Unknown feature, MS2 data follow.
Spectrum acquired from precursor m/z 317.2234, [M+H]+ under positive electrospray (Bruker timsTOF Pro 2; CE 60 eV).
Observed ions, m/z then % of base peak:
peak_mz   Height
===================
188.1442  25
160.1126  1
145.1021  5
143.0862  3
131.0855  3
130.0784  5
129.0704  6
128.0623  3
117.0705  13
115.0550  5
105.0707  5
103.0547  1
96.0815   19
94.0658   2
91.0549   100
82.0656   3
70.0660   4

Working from [M+H]+: M = 317.2234 - 1.0073 = 316.2161 Da.
Searched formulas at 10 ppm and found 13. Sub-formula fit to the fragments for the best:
C19H28N2O2 +3.3 ppm, 100%
C14H26F2N6 -8.2 ppm, 69%
C12H25FN8O +8.2 ppm, 81%
C24H28 -9.4 ppm, 74%
Note: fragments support C19H28N2O2 best. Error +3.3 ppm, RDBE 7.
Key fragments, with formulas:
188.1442 C13H18N+, loss of C6H11NO2
129.0704 C10H9+, loss of C9H20N2O2
117.0705 C9H9+, loss of C10H20N2O2
96.0815 C6H10N+, loss of C13H19NO2
91.0549 C7H7+, loss of C12H22N2O2; benzyl/tropylium
Parts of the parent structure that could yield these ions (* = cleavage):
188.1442 *CN1CCC(Cc2ccccc2)CC1
91.0549 *Cc1ccccc1
Name: 2-(4-benzylpiperidin-1-yl)-N-[(oxolan-2-yl)methyl]acetamide; Formula: C19H28N2O2; SMILES: O=C(CN1CCC(Cc2ccccc2)CC1)NCC1CCCO1
